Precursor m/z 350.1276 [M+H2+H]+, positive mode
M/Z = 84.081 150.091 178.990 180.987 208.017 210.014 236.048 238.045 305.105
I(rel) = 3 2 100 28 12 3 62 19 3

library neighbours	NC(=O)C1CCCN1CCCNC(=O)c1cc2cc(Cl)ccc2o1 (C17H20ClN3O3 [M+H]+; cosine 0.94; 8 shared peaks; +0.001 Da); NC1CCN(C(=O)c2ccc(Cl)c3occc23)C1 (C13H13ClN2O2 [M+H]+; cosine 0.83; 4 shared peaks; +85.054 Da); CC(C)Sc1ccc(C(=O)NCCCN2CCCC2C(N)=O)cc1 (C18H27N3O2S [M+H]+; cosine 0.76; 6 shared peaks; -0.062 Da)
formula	C15H17N5O3S
smiles	S(=O)(=O)(NC1CCCn2nc(COC)nc21)c1ccc(C#N)cc1
instrument	Bruker timsTOF Pro 2
collision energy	40 eV
ccs	186.7
